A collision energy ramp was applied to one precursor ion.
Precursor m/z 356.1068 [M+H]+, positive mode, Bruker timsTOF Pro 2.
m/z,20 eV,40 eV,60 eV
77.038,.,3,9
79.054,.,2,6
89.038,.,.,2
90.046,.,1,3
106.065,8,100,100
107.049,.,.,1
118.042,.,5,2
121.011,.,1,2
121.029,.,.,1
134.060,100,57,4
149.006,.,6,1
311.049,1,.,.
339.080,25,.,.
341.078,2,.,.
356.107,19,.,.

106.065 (C7H8N+) becomes the base peak at high energy, while 134.060 (C8H8NO+) holds that role at low energy.
Q: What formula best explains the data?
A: C18H17N3O3S
Q: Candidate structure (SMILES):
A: CCOc1ccccc1-c1nnc(SCc2ccc(C(N)=O)cc2)o1
